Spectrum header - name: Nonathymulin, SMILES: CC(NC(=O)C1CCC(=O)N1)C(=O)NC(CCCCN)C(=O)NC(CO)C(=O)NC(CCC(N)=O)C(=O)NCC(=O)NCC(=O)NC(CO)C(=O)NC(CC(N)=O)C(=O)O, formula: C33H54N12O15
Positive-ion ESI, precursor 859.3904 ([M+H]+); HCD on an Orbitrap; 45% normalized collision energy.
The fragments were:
398.2063   10, 380.1963   6, 362.1843   12, 350.1853   6, 246.1249   5, 220.0944   5, 216.0993   7, 202.0834   6, 195.1139   7, 183.0770   6, 180.1141   21, 171.1139   12, 155.0823   5, 153.1028   7, 141.1029   7, 133.0614   12, 129.1027   96, 105.0662   8, 84.0810   100, 60.0445   8
